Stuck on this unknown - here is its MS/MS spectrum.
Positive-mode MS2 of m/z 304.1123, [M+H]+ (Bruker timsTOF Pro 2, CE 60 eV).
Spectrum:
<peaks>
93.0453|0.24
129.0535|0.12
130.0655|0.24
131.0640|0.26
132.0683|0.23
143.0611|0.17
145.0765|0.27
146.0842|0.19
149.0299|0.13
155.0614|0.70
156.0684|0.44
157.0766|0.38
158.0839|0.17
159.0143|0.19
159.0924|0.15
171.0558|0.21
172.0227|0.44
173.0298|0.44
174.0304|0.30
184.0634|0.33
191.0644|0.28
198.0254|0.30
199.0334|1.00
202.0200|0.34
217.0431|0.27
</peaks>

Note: [M+H]+ assumed; M = 304.1123 - 1.0073 = 303.1050 Da.
Even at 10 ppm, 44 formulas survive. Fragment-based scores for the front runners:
C15H17N3O2S +2.9 ppm, 100%
C8H20ClFN5O2P +7.6 ppm, 67%
C8H14FN9OS +8.0 ppm, 98%
C10H15F2N7S -9.1 ppm, 69%
Of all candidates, C15H17N3O2S explains the product ions best (+2.9 ppm, RDBE 9).
Main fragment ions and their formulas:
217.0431 C11H9N2OS+, loss of C4H9NO
202.0200 C10H6N2OS+, loss of C5H12NO
199.0334 C11H7N2S+, loss of C4H11NO2
198.0254 C11H6N2S+, loss of C4H12NO2
191.0644 C10H11N2S+, loss of C5H7NO2
173.0298 C10H7NS+, loss of C5H11N2O2
172.0227 C10H6NS+, loss of C5H12N2O2
In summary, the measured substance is c1(-c2ccc(C)s2)ncccc1NC(=O)NC1(CO)CC1, of composition C15H17N3O2S.
